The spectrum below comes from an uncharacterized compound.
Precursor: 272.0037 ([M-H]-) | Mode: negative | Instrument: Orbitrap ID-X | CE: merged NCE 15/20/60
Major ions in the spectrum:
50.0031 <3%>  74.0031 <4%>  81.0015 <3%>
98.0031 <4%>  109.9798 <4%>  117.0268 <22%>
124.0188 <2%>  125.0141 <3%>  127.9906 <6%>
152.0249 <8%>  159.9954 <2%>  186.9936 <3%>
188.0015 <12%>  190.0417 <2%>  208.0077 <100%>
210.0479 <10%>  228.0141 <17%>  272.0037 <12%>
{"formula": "C10H6ClF2N3O2", "smiles": "O=C(O)c1cnn(-c2ncccc2Cl)c1C(F)F"}
